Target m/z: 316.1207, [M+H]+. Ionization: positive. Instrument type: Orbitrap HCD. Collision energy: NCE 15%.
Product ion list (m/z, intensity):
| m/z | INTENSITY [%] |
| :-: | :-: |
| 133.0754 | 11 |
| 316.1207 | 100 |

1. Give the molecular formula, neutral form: C17H18ClN3O
2. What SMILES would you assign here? CN(C(=O)Cc1ccccc1Cl)C1CN(c2ccccn2)C1
